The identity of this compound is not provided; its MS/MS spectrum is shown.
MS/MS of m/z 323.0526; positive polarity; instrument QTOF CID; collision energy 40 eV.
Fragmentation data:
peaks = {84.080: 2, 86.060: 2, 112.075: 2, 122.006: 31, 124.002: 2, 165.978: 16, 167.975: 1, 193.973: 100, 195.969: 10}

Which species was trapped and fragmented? [M+H]+. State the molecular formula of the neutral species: C14H14N2O3S2. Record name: 1-[2-(thiophen-2-yl)-1,3-thiazole-4-carbonyl]piperidine-4-carboxylic acid. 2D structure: O=C(O)C1CCN(C(=O)c2csc(-c3cccs3)n2)CC1.
